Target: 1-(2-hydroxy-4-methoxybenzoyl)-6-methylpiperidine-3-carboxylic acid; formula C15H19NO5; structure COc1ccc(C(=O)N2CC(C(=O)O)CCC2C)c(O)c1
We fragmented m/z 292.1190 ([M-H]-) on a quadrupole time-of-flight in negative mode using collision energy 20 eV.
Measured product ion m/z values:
mz = np.array([248.129, 292.119, 142.087, 166.051, 167.035, 233.106, 192.066])
intensity = np.array([999, 858, 256, 235, 51, 27, 23])
Collision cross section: 166.9
